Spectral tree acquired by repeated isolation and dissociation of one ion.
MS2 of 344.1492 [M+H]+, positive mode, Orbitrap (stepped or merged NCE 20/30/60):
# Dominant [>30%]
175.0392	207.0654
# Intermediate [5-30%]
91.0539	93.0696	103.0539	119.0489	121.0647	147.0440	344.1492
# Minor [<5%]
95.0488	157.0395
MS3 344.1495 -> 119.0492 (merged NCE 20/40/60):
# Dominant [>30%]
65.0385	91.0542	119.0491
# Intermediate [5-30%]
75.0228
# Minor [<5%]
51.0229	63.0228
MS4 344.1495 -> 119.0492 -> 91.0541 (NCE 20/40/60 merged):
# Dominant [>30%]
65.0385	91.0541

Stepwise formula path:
C19H22NO5+ -(C11H15NO4)-> C8H7O+ -(CO)-> C7H7+
Elemental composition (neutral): C19H21NO5
Structural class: Phenylpropanoids and polyketides / Cinnamic acids and derivatives
Compound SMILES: COc1cc(C=CC(=O)NCCc2ccc(O)cc2)cc(OC)c1O
Proposed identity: N-Trans-Sinapoyltyramine
